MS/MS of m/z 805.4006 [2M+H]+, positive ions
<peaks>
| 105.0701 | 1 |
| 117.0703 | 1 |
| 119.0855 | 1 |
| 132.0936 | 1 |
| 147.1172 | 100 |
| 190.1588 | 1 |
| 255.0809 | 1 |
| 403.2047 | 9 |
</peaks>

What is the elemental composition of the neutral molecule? C22H30N2O3S. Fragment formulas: 403.2047 C22H31N2O3S+, 147.1172 C11H15+. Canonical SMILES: Cc1ccc(S(C)(=O)=O)cc1NC(=O)CN(C)Cc1ccc(C(C)(C)C)cc1. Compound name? 2-{[(4-tert-butylphenyl)methyl](methyl)amino}-N-(5-methanesulfonyl-2-methylphenyl)acetamide. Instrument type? Bruker timsTOF Pro 2. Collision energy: 60 eV. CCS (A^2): 282.2.
